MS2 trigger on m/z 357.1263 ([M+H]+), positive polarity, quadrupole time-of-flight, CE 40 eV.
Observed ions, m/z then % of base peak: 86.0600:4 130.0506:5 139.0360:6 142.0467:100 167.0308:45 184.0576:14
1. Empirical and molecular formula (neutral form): C16H18F2N2O5
2. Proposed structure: N1(C(=O)CC(NC(C)=O)c2c(F)cccc2F)CCOCC1C(=O)O
